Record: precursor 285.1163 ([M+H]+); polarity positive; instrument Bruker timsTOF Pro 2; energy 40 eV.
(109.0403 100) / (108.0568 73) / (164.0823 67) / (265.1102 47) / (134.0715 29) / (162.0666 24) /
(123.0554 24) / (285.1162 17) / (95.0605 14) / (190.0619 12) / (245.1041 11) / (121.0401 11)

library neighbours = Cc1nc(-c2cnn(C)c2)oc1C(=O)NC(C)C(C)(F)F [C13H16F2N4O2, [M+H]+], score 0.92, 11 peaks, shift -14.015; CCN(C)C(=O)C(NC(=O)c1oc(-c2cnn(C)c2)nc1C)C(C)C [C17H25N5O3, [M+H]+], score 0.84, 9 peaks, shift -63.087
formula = C12H14F2N4O2
neutral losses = FH (hydrogen fluoride) to 265.1102
groups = amide; pyrazole
smiles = Cc1nc(-c2cnn(C)c2)oc1C(=O)NCC(C)(F)F
